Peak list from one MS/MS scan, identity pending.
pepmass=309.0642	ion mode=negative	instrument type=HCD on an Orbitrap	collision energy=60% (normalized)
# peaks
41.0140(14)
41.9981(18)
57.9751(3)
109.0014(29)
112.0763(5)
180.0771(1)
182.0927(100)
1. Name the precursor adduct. [M-H]-
2. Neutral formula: C10H13F3N4O2S
3. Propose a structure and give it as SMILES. O=C(Nc1nnc(C(F)(F)F)s1)N1CCC(CO)CC1
